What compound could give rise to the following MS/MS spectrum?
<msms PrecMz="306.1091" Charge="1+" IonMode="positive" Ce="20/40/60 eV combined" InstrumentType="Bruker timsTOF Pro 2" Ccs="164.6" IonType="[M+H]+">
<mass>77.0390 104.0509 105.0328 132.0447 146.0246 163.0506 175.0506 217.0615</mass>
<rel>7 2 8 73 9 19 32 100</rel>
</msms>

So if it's [M+H]+, the molecule itself is 306.1091 - 1.0073 = 305.1018 Da.
Candidate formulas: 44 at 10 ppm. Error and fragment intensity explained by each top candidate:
C7H12F5N7O -1.7 ppm, 97%
C14H15N3O5 +2.1 ppm, 100%
C12H12FN7O2 -6.0 ppm, 100%
C13H16N5O2P -7.7 ppm, 100%
C13H18F2NO3P +8.5 ppm, 97%
Fragment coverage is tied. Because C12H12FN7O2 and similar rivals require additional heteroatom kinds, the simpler C14H15N3O5 is chosen (+2.1 ppm; RDBE 9).
Main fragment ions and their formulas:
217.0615 C11H9N2O3+, loss of C3H7NO2
175.0506 C9H7N2O2+, loss of C5H9NO3
163.0506 C8H7N2O2+, loss of C6H9NO3
146.0246 C8H4NO2+, loss of C6H12N2O3
77.0390 C6H5+, loss of C8H11N3O5; phenyl
The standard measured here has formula C14H15N3O5 and structure CC(OC(=O)CCn1c(=O)[nH]c(=O)c2ccccc21)C(N)=O.
